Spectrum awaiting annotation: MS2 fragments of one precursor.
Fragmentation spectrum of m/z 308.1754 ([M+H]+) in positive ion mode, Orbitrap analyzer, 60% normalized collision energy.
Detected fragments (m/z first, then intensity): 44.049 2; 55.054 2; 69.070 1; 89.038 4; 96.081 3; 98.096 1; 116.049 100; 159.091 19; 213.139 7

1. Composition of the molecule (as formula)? C19H21N3O
2. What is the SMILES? N#Cc1ccc(CN2CCCC(COc3ccncc3)C2)cc1
